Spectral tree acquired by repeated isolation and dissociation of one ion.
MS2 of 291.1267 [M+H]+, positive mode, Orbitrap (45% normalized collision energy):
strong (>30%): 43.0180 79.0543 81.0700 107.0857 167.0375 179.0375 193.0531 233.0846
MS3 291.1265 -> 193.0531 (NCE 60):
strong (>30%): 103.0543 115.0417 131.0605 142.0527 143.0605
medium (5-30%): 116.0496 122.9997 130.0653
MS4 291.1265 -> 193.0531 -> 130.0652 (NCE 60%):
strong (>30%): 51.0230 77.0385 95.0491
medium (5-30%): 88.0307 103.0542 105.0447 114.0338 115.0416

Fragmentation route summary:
C16H20ClN2O+ -(C6H10O)-> C10H10ClN2+
Proposed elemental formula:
C16H19ClN2O
Assigned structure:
Cc1c(N2C3CCC2CC(C)(O)C3)ccc(C#N)c1Cl
